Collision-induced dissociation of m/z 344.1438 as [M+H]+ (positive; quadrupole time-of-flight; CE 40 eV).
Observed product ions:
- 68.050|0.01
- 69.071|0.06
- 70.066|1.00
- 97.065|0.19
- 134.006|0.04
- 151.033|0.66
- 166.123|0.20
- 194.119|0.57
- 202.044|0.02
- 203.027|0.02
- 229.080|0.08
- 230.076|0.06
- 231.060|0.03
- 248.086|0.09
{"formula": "C18H21N3O2S", "smiles": "O=C(Nc1nccc2sccc12)C1CCCN1C(=O)C1CCCC1"}
